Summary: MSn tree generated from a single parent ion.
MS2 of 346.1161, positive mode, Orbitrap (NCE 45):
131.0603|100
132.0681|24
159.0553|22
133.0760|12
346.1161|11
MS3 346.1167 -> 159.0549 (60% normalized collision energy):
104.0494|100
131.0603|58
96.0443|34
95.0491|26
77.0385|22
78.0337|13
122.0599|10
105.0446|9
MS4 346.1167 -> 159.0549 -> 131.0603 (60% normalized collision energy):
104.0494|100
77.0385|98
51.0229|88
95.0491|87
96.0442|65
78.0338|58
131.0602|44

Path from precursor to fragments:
C18H15F3N3O+ -(C9H8F3N)-> C9H7N2O+ -(CO)-> C8H7N2+
Precursor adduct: [M+H]+. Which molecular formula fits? C18H14F3N3O. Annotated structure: n1cccc2c(CC(=O)N3CCc4c3cccc4C(F)(F)F)c[nH]c12.
